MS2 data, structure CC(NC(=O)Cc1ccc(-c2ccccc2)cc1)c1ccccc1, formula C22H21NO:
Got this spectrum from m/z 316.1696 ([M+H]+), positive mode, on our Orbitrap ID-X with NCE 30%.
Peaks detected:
> 30 %: m/z 212.1072 [C14H14NO+] / 167.0856 [C13H11+] / 105.0698 [C8H9+]
